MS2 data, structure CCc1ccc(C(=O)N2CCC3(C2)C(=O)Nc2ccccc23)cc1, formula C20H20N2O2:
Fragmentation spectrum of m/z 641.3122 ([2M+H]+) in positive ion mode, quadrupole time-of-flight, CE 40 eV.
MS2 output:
321.160 → 1000;
133.065 → 263;
187.086 → 52;
171.095 → 25
CCS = 262.4
